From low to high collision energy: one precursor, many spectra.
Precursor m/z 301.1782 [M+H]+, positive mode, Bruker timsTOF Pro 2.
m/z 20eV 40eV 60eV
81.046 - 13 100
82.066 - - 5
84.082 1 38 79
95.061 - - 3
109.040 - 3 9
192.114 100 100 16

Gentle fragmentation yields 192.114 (C10H14N3O+) as the main ion, while stronger fragmentation makes 81.046 (C4H5N2+) the main ion.
Fragments	192.114 C10H14N3O+; 84.082 C5H10N+; 81.046 C4H5N2+
Formula	C15H20N6O
Smiles	O=C(Cc1ccn[nH]1)N1CCCC1Cn1cc(C2CC2)nn1
